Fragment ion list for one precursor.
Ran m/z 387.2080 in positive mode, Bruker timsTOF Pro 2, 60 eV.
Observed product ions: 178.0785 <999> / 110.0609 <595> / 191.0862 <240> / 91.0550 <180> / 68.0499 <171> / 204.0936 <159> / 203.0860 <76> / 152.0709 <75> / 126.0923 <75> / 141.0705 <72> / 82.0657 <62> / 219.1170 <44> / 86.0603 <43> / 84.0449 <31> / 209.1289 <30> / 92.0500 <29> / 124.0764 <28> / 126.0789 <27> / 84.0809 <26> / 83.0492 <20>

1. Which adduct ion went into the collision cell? [M+H]+
2. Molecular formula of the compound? C25H26N2O2
3. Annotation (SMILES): Cc1noc(C)c1CCC(=O)NCC1CC2c3ccccc3C1c1ccccc12
